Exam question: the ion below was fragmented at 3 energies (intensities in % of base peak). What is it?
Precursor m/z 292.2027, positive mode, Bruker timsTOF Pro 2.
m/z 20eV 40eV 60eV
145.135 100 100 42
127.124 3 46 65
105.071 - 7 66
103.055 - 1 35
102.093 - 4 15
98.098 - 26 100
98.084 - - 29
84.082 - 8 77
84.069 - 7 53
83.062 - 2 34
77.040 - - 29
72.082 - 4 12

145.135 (C7H17N2O+) dominates at low energy and 98.098 (C6H12N+) at high energy.
- Precursor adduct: [M+H]+
- Elemental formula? C16H25N3O2
- Resolved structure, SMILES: CC(O)CN1CCN(C(=O)NCCc2ccccc2)CC1
